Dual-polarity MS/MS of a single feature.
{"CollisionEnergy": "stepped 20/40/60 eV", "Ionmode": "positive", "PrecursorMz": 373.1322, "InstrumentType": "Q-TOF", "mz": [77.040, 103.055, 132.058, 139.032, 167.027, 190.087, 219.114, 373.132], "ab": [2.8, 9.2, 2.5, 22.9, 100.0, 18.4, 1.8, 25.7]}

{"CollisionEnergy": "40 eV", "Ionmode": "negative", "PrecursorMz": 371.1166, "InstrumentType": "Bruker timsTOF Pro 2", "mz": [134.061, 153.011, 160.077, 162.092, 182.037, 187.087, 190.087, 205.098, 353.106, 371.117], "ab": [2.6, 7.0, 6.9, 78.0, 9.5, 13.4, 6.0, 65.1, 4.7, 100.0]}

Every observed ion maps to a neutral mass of 372.1249 from 373.1322 as [M+H]+, 372.1239 from 371.1166 as [M-H]-.
{"formula": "C20H21ClN2O3", "fragments": "from the [M+H]+ precursor, 190.087 C11H12NO2+, 167.027 C9H8ClO+, 139.032 C8H8Cl+, 103.055 C8H7+", "smiles": "O=C(NCc1cc(Cl)cc2c1OCC2)c1cc2c([nH]c1=O)CCCCC2"}
